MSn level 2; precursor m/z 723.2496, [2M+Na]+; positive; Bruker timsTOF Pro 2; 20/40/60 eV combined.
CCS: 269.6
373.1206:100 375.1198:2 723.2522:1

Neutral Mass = 350.1300
Formula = C17H22N2O4S
